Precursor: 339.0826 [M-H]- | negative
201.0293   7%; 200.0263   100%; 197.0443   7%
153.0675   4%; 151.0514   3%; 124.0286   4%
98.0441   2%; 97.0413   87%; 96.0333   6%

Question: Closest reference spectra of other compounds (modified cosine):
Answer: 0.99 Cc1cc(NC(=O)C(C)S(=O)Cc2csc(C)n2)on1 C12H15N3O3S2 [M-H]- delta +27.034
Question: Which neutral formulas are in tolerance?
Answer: C15H17FN2O4S (+1.7 ppm), C18H13F5O (+3.6 ppm), C13H20ClF2N2O2P (-5.9 ppm), C17H18ClFO4 (+6.2 ppm), C12H19Cl2FN4O2 (+8.7 ppm); 96 CHNOPSFCl formulas within 10 ppm
Question: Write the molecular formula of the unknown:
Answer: C15H17FN2O4S
Question: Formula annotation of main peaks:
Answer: 200.0263 C7H8N2O3S-, 197.0443 C10H10FOS-, 153.0675 C7H9N2O2-, 151.0514 C7H7N2O2-, 96.0333 C4H4N2O-
Question: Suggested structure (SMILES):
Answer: c1(OC)ccc(F)cc1CS(=O)C(C)C(=O)Nc1cc(C)no1
Question: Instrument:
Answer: Bruker timsTOF Pro 2
Question: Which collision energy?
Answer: stepped 20/40/60 eV
Question: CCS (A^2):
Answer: 175.3
